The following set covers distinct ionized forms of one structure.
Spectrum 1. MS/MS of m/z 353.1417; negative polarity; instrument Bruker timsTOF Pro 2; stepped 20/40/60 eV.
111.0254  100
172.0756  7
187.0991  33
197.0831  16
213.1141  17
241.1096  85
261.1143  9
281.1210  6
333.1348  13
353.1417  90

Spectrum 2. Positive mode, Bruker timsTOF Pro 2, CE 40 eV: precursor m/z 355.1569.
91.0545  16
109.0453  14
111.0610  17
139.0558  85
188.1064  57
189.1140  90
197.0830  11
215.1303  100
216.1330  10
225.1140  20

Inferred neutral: 354.1490 from 353.1417 as [M-H]-; 354.1496 from 355.1569 as [M+H]+
Q: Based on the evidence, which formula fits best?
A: C19H19FN4O2
Q: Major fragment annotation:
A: from the [M-H]- precursor, 241.1096 C13H13N4O-; 213.1141 C12H13N4-; 197.0831 C11H9N4-; 187.0991 C10H11N4-; 111.0254 C6H4FO-
Q: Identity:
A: N-[2-(3-ethyl-1H-1,2,4-triazol-5-yl)phenyl]-2-(2-fluorophenoxy)propanamide
Q: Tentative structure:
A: CCc1nc(-c2ccccc2NC(=O)C(C)Oc2ccccc2F)n[nH]1
